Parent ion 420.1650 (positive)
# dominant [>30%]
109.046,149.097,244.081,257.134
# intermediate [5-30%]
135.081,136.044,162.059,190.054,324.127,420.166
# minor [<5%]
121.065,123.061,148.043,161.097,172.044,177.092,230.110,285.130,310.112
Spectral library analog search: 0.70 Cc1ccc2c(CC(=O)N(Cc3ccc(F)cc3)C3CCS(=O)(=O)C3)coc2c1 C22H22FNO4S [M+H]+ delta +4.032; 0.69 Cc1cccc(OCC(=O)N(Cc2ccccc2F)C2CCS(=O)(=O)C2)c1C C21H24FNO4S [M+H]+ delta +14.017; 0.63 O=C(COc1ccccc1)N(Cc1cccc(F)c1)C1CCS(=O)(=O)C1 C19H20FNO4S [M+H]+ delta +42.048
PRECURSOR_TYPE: [M+H]+
Formula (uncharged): C22H26FNO4S
Fragment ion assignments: 244.081 C11H15FNO2S+; 190.054 C7H12NO3S+; 162.059 C6H12NO2S+; 136.044 C4H10NO2S+; 109.046 C7H6F+
Which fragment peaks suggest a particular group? 109.046 = fluorobenzyl
What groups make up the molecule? amide, sulfone, benzene ring, aryl fluoride
Write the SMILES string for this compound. CCc1ccc(OC(C)C(=O)N(Cc2ccccc2F)C2CCS(=O)(=O)C2)cc1
Q: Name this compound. N-(1,1-dioxo-1lambda6-thiolan-3-yl)-2-(4-ethylphenoxy)-N-[(2-fluorophenyl)methyl]propanamide
MS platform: Bruker timsTOF Pro 2
Which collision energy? 20 eV
Collision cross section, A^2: 198.4
